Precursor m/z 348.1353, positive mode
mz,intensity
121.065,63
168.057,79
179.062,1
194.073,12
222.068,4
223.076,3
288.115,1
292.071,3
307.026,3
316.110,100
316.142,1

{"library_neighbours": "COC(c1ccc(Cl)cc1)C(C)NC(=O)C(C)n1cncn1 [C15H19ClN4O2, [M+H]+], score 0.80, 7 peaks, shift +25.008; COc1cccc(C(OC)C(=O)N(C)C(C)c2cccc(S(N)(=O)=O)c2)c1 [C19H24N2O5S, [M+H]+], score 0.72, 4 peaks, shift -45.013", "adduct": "[M+H]+", "neutral_mass": "347.1288", "formula": "C19H22ClNO3", "rdbe": "9", "instrument": "Orbitrap ID-X", "collision_energy": "NCE 20%"}
